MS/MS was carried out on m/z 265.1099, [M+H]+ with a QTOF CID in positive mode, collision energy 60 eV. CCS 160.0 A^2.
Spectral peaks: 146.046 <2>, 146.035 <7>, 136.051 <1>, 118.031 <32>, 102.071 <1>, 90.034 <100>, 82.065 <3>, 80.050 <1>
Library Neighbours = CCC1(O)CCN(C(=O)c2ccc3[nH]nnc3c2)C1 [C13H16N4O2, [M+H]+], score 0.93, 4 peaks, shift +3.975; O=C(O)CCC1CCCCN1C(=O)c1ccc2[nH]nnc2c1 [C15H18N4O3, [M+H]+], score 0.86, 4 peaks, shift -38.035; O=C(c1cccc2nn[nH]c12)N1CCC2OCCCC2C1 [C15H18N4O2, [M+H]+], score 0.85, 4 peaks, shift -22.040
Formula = C12H13FN4O2
Smiles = O=C(c1ccc2[nH]nnc2c1)N1CC(F)CC1CO
